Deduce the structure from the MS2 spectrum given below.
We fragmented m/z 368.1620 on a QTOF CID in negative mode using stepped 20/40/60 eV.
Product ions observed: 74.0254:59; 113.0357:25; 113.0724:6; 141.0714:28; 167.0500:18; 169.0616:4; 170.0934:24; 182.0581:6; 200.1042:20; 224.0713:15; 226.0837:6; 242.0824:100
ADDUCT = [M-H]-
FORMULA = C20H23N3O4
GROUPS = amide; benzene ring; morpholine
SMILES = CNC(=O)C1COCCN1C(=O)CNC(=O)Cc1cccc2ccccc12
